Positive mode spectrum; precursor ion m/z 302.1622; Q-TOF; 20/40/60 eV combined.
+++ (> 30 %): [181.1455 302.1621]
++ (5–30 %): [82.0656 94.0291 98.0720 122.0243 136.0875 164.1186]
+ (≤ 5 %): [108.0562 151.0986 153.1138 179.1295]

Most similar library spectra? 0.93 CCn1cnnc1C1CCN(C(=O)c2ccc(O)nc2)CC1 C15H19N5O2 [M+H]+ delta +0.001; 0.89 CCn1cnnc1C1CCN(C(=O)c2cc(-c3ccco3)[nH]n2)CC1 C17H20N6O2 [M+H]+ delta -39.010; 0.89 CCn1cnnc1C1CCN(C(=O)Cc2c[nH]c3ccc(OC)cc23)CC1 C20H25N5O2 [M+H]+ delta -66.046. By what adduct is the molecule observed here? [M+H]+. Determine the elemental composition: C15H19N5O2. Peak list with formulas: 181.1455 C9H17N4+; 136.0875 C7H10N3+; 122.0243 C6H4NO2+; 94.0291 C5H4NO+; 82.0656 C5H8N+. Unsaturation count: 9. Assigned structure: C(C)n1cnnc1C1CCN(C(=O)c2cccnc2O)CC1.
